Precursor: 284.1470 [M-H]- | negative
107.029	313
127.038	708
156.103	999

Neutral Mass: 285.1540
Formula: C15H21F2NO2
Precursor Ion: C15H20F2NO2-
Fragments: 156.103 C8H14NO2-; 127.038 C7H5F2-; 107.029 C7H4F-
Groups: amide, alcohol, benzene ring, aryl fluoride
Smiles: CC(C)(C)CC(CO)NC(=O)Cc1ccc(F)c(F)c1
Instrument: Bruker timsTOF Pro 2
Collision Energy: 20/40 eV combined
Ccs: 166.3
